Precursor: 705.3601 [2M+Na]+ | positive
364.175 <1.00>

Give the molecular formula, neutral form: C18H23N5O2
Which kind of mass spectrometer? Bruker timsTOF Pro 2
Energy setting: stepped 20/40/60 eV
Collision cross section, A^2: 250.2
